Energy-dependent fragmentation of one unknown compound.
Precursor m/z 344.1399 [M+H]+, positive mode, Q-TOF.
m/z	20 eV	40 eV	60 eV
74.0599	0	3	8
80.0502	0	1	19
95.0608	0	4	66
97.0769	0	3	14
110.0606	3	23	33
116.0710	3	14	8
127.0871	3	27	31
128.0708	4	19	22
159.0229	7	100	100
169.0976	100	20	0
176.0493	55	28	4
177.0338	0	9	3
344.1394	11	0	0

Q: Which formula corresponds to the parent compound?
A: C13H21N5O4S
Q: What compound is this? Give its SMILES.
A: CC(=O)N1CC(NC(=O)CCNS(=O)(=O)c2cn(C)c(C)n2)C1
Q: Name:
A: N-(1-acetylazetidin-3-yl)-3-(1,2-dimethyl-1H-imidazole-4-sulfonamido)propanamide
